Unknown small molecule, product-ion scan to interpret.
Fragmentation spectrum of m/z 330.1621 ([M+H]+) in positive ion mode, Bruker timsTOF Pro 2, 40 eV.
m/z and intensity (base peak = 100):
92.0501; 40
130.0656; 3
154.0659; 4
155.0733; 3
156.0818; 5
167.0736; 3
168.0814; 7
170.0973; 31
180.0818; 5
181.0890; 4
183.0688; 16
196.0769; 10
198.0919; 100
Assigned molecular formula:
C18H20FN3O2
Structure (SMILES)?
c1(CN2CC(F)CC2C(N)=O)ccccc1OCc1ccccn1
Record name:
(2S,4R)-4-fluoro-1-({2-[(pyridin-2-yl)methoxy]phenyl}methyl)pyrrolidine-2-carboxamide
